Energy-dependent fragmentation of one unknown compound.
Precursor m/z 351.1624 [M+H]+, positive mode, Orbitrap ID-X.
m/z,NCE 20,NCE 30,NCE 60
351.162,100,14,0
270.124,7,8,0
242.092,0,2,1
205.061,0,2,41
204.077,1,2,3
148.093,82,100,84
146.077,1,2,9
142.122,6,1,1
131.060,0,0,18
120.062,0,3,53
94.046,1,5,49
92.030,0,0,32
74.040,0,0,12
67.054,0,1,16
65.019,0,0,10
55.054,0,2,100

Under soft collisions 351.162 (C17H21F2N4O2+) leads; under hard collisions 55.054 (C4H7+) leads.
Key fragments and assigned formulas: 148.093 C7H12F2N+; 131.060 C8H7N2+; 120.062 C5H8F2N+; 94.046 C3H6F2N+; 92.030 C3H4F2N+; 74.040 C3H5FN+; 67.054 C5H7+; 55.054 C4H7+
Elemental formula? C17H20F2N4O2
Propose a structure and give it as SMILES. Cc1cc(-c2nc(C(=O)NC3CCN(CC(F)F)CC3)co2)ccn1
